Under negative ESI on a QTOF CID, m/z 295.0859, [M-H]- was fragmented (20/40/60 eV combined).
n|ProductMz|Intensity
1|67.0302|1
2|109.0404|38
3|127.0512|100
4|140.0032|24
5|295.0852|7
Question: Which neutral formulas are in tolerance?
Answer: C11H20O7S (+0.7 ppm), C14H17ClN2O3 (+1.4 ppm), C12H13FN4O4 (+3.7 ppm); 40 CHNOPSFCl formulas within 10 ppm
Question: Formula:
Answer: C14H17ClN2O3
Question: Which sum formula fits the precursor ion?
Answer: C14H16ClN2O3-
Question: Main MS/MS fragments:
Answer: 140.0032 C7H5ClO-; 127.0512 C5H7N2O2-; 109.0404 C5H5N2O-
Question: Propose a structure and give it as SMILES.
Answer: COc1ccc(CCNC(=O)C2CCC(=O)N2)c(Cl)c1
